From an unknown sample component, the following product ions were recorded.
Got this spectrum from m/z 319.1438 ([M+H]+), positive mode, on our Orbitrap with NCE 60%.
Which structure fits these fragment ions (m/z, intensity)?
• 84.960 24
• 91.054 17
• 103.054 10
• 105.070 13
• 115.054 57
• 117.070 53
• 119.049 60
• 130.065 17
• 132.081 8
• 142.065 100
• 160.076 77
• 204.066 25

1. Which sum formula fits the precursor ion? C20H19N2O2+
2. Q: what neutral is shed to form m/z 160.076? C10H9NO
3. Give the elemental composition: C20H18N2O2
4. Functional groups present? amide; benzene ring
5. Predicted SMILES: Cc1ccc(-c2cc(C(=O)N3CCc4ccccc4C3)no2)cc1
